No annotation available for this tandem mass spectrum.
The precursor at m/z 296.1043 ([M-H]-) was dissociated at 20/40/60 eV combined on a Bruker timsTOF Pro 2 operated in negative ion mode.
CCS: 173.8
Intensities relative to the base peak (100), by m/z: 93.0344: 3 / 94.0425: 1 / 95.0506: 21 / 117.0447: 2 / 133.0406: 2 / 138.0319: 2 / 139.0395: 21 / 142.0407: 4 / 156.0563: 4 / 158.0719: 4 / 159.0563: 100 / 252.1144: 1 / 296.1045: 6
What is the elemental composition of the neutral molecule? C16H15N3O3
Please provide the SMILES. CC(=O)Nc1ccccc1-c1noc(-c2cc(C)oc2C)n1
Identify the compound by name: N-{2-[5-(2,5-dimethylfuran-3-yl)-1,2,4-oxadiazol-3-yl]phenyl}acetamide
